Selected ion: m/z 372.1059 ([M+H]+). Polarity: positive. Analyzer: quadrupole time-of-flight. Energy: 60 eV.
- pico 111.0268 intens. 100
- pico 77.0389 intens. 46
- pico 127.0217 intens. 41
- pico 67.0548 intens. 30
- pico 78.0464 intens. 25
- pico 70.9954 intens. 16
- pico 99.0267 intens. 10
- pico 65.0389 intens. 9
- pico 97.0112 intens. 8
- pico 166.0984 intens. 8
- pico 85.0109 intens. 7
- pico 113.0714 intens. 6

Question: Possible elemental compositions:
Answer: C13H22ClNO9 (+0.8 ppm), C15H21N3O4S2 (+3.4 ppm), C16H22NO5PS (+8.1 ppm), C13H12F3N7O3 (+8.8 ppm), C11H15FN9O3P (-9.0 ppm); 115 CHNOPSFCl formulas within 10 ppm
Question: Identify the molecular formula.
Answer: C15H21N3O4S2
Question: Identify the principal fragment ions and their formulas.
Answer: 166.0984 C8H12N3O+; 113.0714 C5H9N2O+; 111.0268 C6H7S+; 99.0267 C5H7S+; 97.0112 C5H5S+
Question: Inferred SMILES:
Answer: Cc1cc(S(=O)(=O)N2CCOC(c3nnc(C(C)C)o3)C2)c(C)s1
Question: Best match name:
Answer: 4-[(2,5-dimethylthiophen-3-yl)sulfonyl]-2-[5-(propan-2-yl)-1,3,4-oxadiazol-2-yl]morpholine
